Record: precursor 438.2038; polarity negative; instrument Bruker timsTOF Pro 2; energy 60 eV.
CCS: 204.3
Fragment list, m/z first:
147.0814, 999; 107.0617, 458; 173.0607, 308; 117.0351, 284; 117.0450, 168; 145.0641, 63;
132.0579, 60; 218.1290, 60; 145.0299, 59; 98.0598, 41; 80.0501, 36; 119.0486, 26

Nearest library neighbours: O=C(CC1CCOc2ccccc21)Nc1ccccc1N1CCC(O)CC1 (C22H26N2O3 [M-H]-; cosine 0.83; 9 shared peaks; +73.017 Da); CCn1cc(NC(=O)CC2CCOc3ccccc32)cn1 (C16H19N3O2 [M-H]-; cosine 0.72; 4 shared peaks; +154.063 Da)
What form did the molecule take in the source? [M+HCOO]-
Give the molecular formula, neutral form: C23H27N3O3
Which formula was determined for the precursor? C24H28N3O5-
What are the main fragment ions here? 218.1290 C12H16N3O-, 173.0607 C11H9O2-, 147.0814 C10H11O-, 145.0641 C10H9O-, 145.0299 C9H5O2-, 117.0450 C7H5N2-, 117.0351 C8H5O-, 107.0617 C6H7N2-
Structure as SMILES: NC(=O)C1CCN(c2ccccc2NC(=O)CC2CCOc3ccccc32)CC1
